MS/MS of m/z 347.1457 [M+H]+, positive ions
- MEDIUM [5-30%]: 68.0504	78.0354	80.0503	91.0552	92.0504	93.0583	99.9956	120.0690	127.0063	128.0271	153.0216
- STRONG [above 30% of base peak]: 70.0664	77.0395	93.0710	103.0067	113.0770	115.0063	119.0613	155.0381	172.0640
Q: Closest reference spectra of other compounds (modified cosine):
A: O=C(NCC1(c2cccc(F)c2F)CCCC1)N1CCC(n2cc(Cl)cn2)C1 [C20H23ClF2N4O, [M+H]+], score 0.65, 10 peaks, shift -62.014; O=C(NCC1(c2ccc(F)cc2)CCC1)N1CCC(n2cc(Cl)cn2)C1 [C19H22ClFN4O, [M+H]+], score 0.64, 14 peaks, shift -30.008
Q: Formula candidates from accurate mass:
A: C15H21ClF2N4O (+3.5 ppm), C13H17F3N6O2 (+5.5 ppm), C18H17F3N4 (-6.1 ppm); 74 CHNOPSFCl formulas within 10 ppm
Q: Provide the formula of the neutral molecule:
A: C15H21ClF2N4O
Q: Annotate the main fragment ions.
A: 172.0640 C7H11ClN3+; 153.0216 C7H6ClN2+; 115.0063 C4H4ClN2+; 113.0770 C7H10F+; 103.0067 C3H4ClN2+; 70.0664 C4H8N+; 68.0504 C4H6N+
Q: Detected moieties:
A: urea; pyrrolidine; pyrazole; aryl chloride
Q: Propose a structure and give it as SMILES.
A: O=C(NC1CCC(C(F)F)CC1)N1CCC(n2cc(Cl)cn2)C1
Q: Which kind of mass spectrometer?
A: Bruker timsTOF Pro 2
Q: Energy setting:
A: 60 eV
Q: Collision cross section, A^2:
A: 181.6
